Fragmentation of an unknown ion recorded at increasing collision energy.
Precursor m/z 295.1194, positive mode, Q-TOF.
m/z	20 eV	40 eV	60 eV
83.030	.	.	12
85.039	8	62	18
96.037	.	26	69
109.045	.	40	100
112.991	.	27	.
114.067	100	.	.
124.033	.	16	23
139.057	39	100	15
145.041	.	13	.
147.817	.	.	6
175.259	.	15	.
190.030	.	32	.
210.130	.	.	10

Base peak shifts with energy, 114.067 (C4H8N3O+) first, then 109.045 (C7H6F+) at the top of the ramp.
1. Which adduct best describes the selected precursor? [M+H]+
2. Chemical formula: C13H15FN4O3
3. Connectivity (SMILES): c1(F)cc(CNC(=O)NCc2nc(C)no2)cc(OC)c1
